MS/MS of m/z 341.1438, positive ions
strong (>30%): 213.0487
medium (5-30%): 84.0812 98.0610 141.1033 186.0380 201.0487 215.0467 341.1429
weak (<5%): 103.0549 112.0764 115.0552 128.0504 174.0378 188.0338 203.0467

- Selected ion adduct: [M+H]+
- Which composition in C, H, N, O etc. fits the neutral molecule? C18H20N4OS
- Structure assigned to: 1-({6-phenylimidazo[2,1-b][1,3]thiazol-5-yl}methyl)piperidine-3-carboxamide
- Compound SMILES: NC(=O)C1CCCN(Cc2c(-c3ccccc3)nc3sccn23)C1
- Which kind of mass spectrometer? Bruker timsTOF Pro 2
- CE: stepped 20/40/60 eV
- Collision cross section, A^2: 178.7
